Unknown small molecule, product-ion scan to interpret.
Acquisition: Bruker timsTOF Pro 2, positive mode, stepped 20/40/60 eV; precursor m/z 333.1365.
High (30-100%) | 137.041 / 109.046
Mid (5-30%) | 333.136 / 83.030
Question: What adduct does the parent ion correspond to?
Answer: [M+H]+
Question: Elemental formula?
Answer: C16H17FN4O3
Question: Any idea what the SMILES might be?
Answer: Cc1cc(F)ccc1C(=O)N1CC2COCC2(c2nnc(N)o2)C1
